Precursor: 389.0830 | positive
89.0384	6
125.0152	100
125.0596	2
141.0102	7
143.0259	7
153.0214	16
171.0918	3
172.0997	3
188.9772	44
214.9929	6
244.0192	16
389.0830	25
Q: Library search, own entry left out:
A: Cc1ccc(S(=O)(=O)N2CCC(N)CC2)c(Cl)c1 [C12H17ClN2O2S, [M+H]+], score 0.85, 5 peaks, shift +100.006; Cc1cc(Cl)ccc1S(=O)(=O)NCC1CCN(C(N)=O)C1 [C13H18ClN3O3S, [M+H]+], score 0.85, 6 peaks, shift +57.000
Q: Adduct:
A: [M+H]+
Q: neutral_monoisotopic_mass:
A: 388.0761
Q: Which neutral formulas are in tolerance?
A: C18H17ClN4O2S (-0.9 ppm), C14H20Cl2F2N2O4 (-2.8 ppm), C17H15F3O7 (-3.3 ppm), C10H14FN10O2PS (+3.5 ppm); 96 CHNOPSFCl formulas within 5 ppm
Q: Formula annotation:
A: C18H17ClN4O2S
Q: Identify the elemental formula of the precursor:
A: C18H18ClN4O2S+
Q: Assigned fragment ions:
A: 244.0192 C10H11ClNO2S+; 188.9772 C7H6ClO2S+; 125.0152 C7H6Cl+
Q: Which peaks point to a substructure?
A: 125.0152 = chlorobenzyl
Q: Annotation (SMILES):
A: Cc1ccc(Cl)cc1S(=O)(=O)N1CC(n2cc(-c3ccccc3)nn2)C1
Q: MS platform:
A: Orbitrap ID-X
Q: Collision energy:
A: merged NCE 20/30/60
